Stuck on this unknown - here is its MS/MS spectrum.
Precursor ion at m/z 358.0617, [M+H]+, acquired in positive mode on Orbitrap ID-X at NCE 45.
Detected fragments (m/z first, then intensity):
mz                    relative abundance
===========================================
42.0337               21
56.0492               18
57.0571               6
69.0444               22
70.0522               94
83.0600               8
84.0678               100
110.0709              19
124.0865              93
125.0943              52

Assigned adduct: [M+H]+. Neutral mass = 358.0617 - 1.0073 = 357.0544 Da.
formula_candidates=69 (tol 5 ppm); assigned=C14H16ClN3O4S; error=-1.6 ppm; rdbe=8
Fragment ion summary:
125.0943 C6H11N3+, loss of C8H6ClO4S
124.0865 C6H10N3+, loss of C8H7ClO4S
110.0709 C5H8N3+, loss of C9H9ClO4S
83.0600 C4H7N2+, loss of C10H10ClNO4S
Fragment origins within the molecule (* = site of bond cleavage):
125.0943 *Nc1cn(C)nc1CC
124.0865 *Nc1cn(C)nc1CC
83.0600 *c1cn(C)nc1*
So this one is 7-chloro-N-(3-ethyl-1-methyl-1H-pyrazol-4-yl)-2,3-dihydro-1,4-benzodioxine-6-sulfonamide, C14H16ClN3O4S, with SMILES O1CCOc2cc(Cl)c(S(=O)(=O)Nc3cn(C)nc3CC)cc21.
